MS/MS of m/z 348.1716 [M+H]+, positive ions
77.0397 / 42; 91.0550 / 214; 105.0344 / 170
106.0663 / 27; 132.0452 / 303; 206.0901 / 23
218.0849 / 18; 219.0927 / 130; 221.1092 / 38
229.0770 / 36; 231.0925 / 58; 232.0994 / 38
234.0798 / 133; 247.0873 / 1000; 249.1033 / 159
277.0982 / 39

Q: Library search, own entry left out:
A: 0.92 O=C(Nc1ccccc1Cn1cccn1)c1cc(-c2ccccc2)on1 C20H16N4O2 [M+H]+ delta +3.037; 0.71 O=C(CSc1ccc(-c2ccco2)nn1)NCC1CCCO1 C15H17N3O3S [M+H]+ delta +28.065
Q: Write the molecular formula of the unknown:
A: C21H21N3O2
Q: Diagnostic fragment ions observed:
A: 91.0550 = benzyl/tropylium, 77.0397 = phenyl
Q: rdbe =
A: 13
Q: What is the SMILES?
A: O=C(Nc1ccccc1CN1CCCC1)c1cc(-c2ccccc2)on1
Q: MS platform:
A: Bruker timsTOF Pro 2
Q: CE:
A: 40 eV
Q: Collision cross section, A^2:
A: 187.9
